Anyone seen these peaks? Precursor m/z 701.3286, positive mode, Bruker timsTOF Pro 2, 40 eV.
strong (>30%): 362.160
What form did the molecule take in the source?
[2M+Na]+
Candidate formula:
C18H21N5O2
Ion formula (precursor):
C36H42N10NaO4+
Can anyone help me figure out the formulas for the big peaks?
362.160 C18H21N5NaO2+
